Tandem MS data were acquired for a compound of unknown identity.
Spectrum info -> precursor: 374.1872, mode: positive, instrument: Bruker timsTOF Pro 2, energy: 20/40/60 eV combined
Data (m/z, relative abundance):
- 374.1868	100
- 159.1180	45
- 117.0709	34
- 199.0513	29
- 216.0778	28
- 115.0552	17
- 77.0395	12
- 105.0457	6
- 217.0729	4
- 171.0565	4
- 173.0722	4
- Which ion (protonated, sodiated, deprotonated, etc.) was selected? [M+H]+
- Neutral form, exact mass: 373.1790
- Anyone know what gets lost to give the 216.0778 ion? C12H14
- Formula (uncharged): C23H23N3O2
- Unsaturation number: 14
- Functional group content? amide, benzene ring
- What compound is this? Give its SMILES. c1ccccc1-n1nc(C(=O)NC2CCc3ccc(C(C)C)cc32)ccc1=O
